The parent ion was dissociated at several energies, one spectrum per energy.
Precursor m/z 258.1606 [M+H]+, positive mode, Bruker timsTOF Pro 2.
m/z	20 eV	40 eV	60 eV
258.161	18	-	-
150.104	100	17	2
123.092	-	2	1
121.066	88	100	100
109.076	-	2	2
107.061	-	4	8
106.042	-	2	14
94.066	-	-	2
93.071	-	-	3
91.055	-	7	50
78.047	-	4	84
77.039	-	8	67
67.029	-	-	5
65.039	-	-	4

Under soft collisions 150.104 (C8H12N3+) leads; under hard collisions 121.066 (C8H9O+) leads.
What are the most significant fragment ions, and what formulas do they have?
150.104 C8H12N3+; 121.066 C8H9O+; 91.055 C7H7+; 78.047 C6H6+; 77.039 C6H5+
Assigned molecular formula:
C15H19N3O
SMILES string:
COc1ccc(CN(C)c2nc(C)cc(C)n2)cc1
Name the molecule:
N-[(4-methoxyphenyl)methyl]-N,4,6-trimethylpyrimidin-2-amine
